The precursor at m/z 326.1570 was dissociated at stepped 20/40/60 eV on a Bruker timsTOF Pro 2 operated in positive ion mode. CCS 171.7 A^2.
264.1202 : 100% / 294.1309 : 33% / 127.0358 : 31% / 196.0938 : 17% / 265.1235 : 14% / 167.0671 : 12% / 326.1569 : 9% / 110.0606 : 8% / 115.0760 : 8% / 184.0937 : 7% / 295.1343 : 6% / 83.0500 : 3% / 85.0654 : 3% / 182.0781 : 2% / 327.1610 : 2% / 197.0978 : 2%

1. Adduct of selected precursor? [M+H]+
2. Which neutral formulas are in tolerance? C17H21F2NO3 (+2.4 ppm), C17H24FNO2S (-4.5 ppm), C10H18F3N7O2 (+7.1 ppm), C23H19NO (+9.4 ppm); 32 CHNOPSFCl formulas within 10 ppm
3. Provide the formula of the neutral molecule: C17H21F2NO3
4. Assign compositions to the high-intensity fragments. 294.1309 C16H18F2NO2+, 264.1202 C15H16F2NO+, 196.0938 C11H12F2N+, 184.0937 C10H12F2N+, 167.0671 C10H9F2+, 127.0358 C7H5F2+, 115.0760 C6H11O2+, 110.0606 C6H8NO+
5. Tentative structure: COC1(C(=O)N2CCC(c3c(F)cccc3F)C2)CCOCC1
6. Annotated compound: 3-(2,6-difluorophenyl)-1-(4-methoxyoxane-4-carbonyl)pyrrolidine
